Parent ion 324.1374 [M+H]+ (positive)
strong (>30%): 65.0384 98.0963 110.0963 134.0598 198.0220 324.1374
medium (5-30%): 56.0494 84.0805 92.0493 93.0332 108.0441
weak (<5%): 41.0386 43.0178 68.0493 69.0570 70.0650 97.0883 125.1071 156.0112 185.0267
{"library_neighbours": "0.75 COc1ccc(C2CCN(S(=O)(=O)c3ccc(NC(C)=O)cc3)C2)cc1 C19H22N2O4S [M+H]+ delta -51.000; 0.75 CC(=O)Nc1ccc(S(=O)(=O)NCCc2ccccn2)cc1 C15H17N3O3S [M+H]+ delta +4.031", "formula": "C15H21N3O3S", "smiles": "C1(N2CCCC2)CN(S(=O)(=O)c2ccc(NC(C)=O)cc2)C1", "instrument": "Orbitrap ID-X, MSn scans merged into one pseudo-MS2", "collision_energy": "stepped or merged NCE 20/30/40/60"}
